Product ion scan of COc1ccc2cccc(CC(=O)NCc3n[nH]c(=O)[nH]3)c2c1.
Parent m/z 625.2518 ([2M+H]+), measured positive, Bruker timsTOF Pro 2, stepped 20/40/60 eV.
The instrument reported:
313.1292 | 100
171.0808 | 46
115.0619 | 45
199.0762 | 12
98.0356 | 7
Ion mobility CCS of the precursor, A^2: 230.1
